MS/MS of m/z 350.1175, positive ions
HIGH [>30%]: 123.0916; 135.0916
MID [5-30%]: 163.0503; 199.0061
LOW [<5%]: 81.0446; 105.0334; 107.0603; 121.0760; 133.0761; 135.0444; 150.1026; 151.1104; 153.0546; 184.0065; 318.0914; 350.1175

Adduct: [M+H]+
Neutral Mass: 349.1096
Formula: C16H19N3O4S
Fragments: 199.0061 C8H7O4S+; 135.0916 C8H11N2+; 123.0916 C7H11N2+; 81.0446 C4H5N2+
Smiles: c1(C(=O)OC)ccc(S(=O)(=O)NCc2cnn3c2CCCC3)cc1
Instrument: Orbitrap ID-X
Collision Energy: NCE 45%
